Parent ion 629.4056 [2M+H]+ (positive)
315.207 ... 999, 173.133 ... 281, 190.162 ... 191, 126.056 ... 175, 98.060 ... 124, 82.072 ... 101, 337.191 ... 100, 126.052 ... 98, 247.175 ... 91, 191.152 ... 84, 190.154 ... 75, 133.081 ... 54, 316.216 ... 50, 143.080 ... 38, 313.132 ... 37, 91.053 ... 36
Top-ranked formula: C19H26N2O2. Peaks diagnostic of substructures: 91.053 = benzyl/tropylium. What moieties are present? amide; benzene ring. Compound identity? N-(2-benzylcyclohexyl)-2-(cyclopropylformamido)acetamide. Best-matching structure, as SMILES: O=C(CNC(=O)C1CC1)NC1CCCCC1Cc1ccccc1. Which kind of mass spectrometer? Bruker timsTOF Pro 2. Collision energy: 20/40/60 eV combined.
